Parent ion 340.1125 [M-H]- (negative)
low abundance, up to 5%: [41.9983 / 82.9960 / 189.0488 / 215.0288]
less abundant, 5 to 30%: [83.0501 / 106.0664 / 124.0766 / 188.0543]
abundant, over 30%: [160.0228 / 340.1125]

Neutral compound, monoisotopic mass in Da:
341.1198
Which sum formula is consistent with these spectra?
C18H19N3O2S
Which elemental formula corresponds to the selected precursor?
C18H18N3O2S-
Top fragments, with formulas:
215.0288 C11H7N2OS-; 189.0488 C10H9N2S-; 160.0228 C9H6NS-; 124.0766 C7H10NO-; 106.0664 C7H8N-
What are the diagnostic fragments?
41.9983 = cyanate
rdbe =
11
Groups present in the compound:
amide, pyridine, thiophene
SMILES:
Cc1noc(C)c1CCC(=O)NCc1cccnc1-c1cccs1
MS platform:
Orbitrap ID-X
Energy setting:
NCE 20/45/60 merged
